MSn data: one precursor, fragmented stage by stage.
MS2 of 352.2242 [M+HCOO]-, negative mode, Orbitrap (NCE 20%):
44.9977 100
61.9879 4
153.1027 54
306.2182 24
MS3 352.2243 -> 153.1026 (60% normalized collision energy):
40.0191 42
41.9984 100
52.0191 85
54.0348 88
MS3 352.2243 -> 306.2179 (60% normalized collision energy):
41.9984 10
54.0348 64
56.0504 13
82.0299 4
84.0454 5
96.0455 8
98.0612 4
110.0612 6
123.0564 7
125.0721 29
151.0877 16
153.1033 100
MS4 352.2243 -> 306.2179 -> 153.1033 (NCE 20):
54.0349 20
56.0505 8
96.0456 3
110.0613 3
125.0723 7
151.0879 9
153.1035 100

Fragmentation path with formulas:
C18H30N3O4- -(C10H17NO3)-> C8H13N2O-
C18H30N3O4- -(CH2O2)-> C17H28N3O2- -(C9H15NO)-> C8H13N2O-
{"formula": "C17H29N3O2", "smiles": "O=C(NC(C)C1CCCCC1)N1CCCC1C(=O)NC1CC1"}
